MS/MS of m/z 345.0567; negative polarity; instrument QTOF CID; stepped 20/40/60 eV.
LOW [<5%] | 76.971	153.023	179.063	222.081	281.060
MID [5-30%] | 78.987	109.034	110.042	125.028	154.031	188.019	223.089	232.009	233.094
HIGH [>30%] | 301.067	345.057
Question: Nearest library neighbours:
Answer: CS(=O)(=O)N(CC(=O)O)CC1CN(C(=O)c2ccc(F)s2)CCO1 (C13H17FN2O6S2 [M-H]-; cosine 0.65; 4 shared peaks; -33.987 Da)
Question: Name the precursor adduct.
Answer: [M-H]-
Question: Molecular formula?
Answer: C13H15FN2O6S
Question: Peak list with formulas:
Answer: 301.067 C12H14FN2O4S-; 281.060 C12H13N2O4S-; 223.089 C11H12FN2O2-; 222.081 C11H11FN2O2-; 188.019 C7H7FNO2S-; 110.042 C6H5FN-; 78.987 CH3O2S-
Question: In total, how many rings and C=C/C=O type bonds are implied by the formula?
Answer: 7
Question: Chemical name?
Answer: 4-(4-fluoro-3-methanesulfonamidobenzoyl)morpholine-3-carboxylic acid
Question: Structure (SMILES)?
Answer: CS(=O)(=O)Nc1cc(C(=O)N2CCOCC2C(=O)O)ccc1F
